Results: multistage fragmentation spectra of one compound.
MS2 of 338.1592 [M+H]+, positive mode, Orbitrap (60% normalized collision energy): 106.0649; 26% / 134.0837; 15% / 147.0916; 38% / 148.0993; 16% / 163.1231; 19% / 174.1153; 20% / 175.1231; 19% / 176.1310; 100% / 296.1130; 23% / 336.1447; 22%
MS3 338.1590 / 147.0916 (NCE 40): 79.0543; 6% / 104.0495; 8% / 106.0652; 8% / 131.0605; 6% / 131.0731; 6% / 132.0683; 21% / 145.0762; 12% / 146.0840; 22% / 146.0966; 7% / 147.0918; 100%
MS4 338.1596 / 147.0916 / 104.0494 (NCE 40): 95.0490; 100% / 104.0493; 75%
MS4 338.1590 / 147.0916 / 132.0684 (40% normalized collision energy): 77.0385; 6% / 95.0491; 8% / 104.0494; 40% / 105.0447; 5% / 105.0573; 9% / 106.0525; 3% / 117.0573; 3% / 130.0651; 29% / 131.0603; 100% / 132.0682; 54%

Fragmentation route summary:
C16H19F3N5+, minus C7H8F3N3 gives C9H11N2+, minus C2H5N gives C7H6N+
C16H19F3N5+, minus C7H8F3N3 gives C9H11N2+, minus CH3 gives C8H8N2+
1. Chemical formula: C16H18F3N5
2. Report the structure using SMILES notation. Cc1cc(CNc2nccc(C(F)(F)F)n2)cc(N2CCCC2)n1
